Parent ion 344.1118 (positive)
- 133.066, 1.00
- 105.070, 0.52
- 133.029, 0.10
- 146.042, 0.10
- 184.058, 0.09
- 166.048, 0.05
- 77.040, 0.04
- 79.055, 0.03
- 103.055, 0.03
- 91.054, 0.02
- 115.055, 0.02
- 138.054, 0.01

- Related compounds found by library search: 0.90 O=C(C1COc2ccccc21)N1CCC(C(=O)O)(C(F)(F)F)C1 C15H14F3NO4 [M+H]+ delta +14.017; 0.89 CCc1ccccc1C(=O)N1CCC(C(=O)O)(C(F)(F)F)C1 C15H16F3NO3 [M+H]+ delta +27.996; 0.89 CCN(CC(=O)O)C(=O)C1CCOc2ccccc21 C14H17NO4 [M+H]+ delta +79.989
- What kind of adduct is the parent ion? [M+H]+
- Formulas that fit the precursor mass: C14H13F4N5O (-3.2 ppm), C16H16F3NO4 (+4.0 ppm), C13H23ClFNO4S (+7.3 ppm), C14H16F3N5S (-9.7 ppm); 72 CHNOPSFCl formulas within 10 ppm
- MolecularFormula: C16H16F3NO4
- Peak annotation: 184.058 C6H9F3NO2+, 166.048 C6H7F3NO+, 79.055 C6H7+
- Substructure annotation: carboxylic acid; amide; benzene ring; pyrrolidine; trifluoromethyl
- Inferred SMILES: O=C(C1CCOc2ccccc21)N1CCC(C(=O)O)(C(F)(F)F)C1
- Instrument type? Bruker timsTOF Pro 2
- Which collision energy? 40 eV
